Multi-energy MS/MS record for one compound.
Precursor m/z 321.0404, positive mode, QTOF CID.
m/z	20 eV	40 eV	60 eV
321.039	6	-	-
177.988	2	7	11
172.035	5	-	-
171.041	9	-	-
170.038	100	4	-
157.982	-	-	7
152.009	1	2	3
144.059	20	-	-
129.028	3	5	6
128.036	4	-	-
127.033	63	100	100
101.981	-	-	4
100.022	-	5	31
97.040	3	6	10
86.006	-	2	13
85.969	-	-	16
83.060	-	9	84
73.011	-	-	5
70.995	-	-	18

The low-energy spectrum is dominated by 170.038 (C6H8N3OS+), the high-energy spectrum by 127.033 (C5H7N2S+).
Anyone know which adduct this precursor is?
[M+H]+
Write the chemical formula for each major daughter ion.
177.988 C4H2F2N3OS+, 170.038 C6H8N3OS+, 144.059 C5H10N3S+, 127.033 C5H7N2S+, 100.022 C4H6NS+, 86.006 C3H4NS+
Formula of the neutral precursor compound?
C9H10F2N6OS2
Which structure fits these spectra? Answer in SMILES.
CNc1nc(CNC(=O)Nc2nnc(C(F)F)s2)cs1
